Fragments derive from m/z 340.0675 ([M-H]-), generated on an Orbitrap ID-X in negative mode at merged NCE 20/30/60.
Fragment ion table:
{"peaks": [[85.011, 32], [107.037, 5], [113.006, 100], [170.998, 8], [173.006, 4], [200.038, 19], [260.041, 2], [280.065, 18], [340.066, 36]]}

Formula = C15H19NO4S2
Smiles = CCOc1ccc(S(=O)(=O)NCCSCc2ccco2)cc1
